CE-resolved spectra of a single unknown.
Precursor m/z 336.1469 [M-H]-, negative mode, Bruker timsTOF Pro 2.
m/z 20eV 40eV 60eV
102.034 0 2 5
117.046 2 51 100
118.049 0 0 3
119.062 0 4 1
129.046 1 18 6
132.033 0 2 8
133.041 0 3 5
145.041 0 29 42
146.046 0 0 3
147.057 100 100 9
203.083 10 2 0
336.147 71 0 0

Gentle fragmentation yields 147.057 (C8H7N2O-) as the main ion, while stronger fragmentation makes 117.046 (C7H5N2-) the main ion.
1. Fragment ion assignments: 147.057 C8H7N2O-, 145.041 C8H5N2O-, 129.046 C8H5N2-, 117.046 C7H5N2-
2. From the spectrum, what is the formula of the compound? C18H19N5O2
3. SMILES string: CC(C(=O)N1CC(=O)Nc2ccccc21)N1CCc2cncnc2C1
